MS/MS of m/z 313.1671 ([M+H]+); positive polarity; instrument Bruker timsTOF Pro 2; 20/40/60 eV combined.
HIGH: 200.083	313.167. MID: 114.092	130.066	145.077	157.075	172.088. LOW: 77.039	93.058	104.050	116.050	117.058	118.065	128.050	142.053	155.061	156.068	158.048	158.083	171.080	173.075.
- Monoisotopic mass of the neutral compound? 312.1586
- What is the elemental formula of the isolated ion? C17H21N4O2+
- Annotate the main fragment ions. 200.083 C11H10N3O+, 172.088 C10H10N3+, 157.075 C10H9N2+, 145.077 C9H9N2+, 114.092 C6H12NO+
- Any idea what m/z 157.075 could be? C10H9N2+
- From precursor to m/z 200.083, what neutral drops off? C6H11NO
- Identify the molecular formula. C17H20N4O2
- What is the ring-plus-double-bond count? 10
- Detected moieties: urea; benzene ring; morpholine; pyrrolidine; pyrazole
- Report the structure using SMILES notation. C1CC2COCC1N2C(=O)Nc1cnn(-c2ccccc2)c1C
